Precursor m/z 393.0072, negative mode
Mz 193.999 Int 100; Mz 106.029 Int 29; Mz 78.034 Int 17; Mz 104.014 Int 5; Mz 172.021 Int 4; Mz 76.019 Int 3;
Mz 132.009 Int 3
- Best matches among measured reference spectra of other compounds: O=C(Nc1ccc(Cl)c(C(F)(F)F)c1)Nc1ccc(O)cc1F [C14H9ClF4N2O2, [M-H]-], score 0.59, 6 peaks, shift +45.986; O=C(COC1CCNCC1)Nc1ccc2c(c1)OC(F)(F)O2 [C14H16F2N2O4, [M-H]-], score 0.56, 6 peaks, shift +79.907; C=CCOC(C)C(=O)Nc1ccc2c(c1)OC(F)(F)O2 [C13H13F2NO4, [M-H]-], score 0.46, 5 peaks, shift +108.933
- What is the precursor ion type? [M-H]-
- Mass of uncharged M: 394.0144
- Empirical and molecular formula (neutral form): C15H8ClF5N2O3
- How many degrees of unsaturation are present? 10
- What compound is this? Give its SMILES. O=C(Nc1ccc2c(c1)OC(F)(F)O2)Nc1ccc(Cl)c(C(F)(F)F)c1
- Which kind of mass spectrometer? Orbitrap ID-X
- CE: NCE 60
